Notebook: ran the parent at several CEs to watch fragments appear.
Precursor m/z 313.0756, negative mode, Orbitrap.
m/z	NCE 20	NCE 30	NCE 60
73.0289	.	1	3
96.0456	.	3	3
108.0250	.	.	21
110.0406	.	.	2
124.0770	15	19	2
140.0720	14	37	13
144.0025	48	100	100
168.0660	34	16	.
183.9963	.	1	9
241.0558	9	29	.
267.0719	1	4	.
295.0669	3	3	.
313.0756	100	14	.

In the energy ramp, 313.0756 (C14H15ClFN2O3-) starts as the base peak and 144.0025 (C6H4ClFN-) ends as it.
1. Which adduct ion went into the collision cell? [M-H]-
2. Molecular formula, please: C14H16ClFN2O3
3. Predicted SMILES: CC1(C(=O)O)CCCN1CC(=O)Nc1ccc(F)cc1Cl
